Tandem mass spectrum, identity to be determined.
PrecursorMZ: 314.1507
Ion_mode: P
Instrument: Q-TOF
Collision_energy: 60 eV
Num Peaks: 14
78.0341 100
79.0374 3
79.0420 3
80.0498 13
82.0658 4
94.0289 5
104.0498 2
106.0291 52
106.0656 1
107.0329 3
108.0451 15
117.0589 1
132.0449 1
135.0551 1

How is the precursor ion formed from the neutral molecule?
[M+H]+
Elemental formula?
C17H19N3O3
What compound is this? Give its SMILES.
COC(=O)c1cccn1C1CCN(C(=O)c2cccnc2)CC1
